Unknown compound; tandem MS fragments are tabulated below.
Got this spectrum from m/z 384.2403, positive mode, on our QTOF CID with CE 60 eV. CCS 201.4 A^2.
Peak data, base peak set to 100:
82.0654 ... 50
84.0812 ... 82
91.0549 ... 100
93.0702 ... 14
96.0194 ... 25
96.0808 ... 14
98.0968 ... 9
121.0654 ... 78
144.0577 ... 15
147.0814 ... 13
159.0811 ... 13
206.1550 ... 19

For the [M+H]+ case the neutral comes to 384.2403 - 1.0073 = 383.2330 Da.
formula_candidates=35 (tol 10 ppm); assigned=C21H29N5O2; error=+2.3 ppm; rdbe=10
Fragment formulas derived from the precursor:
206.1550 C13H20NO+, loss of C8H10N4O
144.0577 C8H6N3+, loss of C13H24N2O2
121.0654 C8H9O+, loss of C13H21N5O
96.0808 C6H10N+, loss of C15H20N4O2
96.0194 C3H2N3O+, loss of C18H28N2O
93.0702 C7H9+, loss of C14H21N5O2
91.0549 C7H7+, loss of C14H23N5O2; benzyl/tropylium
84.0812 C5H10N+, loss of C16H20N4O2; tetrahydropyridinium (piperidine type)
82.0654 C5H8N+, loss of C16H22N4O2
Rough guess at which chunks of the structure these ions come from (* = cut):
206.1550 *N1CCC(Cc2ccccc2OC)CC1
121.0654 *Cc1ccccc1OC
96.0808 *CC1CCN(*)CC1
96.0194 *C(=O)c1cn(*)nn1
The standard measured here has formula C21H29N5O2 and structure COc1ccccc1CC1CCN(C(=O)c2cn(C3CCNCC3)nn2)CC1.
